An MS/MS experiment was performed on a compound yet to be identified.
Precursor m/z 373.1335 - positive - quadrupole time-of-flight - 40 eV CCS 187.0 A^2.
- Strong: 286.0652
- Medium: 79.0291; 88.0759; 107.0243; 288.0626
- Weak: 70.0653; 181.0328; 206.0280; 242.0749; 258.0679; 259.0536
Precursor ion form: [M+H]+
Assigned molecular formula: C18H20N4O3S
Report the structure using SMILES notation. O=C(Nc1sc2c(c1C(=O)N1CCOCC1)CCCC2)c1cnccn1
Common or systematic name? N-[3-(morpholine-4-carbonyl)-4,5,6,7-tetrahydro-1-benzothiophen-2-yl]pyrazine-2-carboxamide
